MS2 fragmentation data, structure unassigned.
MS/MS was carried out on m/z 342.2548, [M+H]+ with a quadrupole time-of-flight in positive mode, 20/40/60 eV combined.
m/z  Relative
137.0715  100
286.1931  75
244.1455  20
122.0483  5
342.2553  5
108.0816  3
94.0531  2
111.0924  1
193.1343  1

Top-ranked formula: C21H31N3O
Resolved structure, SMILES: c1(C)cccc(C(C)C)c1NC(=O)c1cc(C(C)C)n(C(C)(C)C)n1
